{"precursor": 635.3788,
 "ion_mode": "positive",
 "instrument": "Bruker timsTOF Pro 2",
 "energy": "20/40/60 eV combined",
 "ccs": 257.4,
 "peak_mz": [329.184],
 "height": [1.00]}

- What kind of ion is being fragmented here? [2M+Na]+
- neutral_monoisotopic_mass: 306.1943
- Formula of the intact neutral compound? C17H26N2O3
- Identify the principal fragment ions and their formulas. 329.184 C17H26N2NaO3+
